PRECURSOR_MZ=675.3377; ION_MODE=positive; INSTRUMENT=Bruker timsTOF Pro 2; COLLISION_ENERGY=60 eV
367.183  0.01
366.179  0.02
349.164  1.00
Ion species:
[2M+Na]+
Which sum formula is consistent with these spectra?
C18H22N4O2
Determine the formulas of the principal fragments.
349.164 C18H22N4NaO2+
